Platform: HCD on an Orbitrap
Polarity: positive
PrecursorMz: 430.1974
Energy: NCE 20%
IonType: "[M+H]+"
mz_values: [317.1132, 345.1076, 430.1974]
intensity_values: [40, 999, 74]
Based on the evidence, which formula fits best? C22H27N3O6. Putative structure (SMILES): O=C(COc1coc(CN2CCN(C(=O)c3ccco3)CC2)cc1=O)N1CCCCC1.
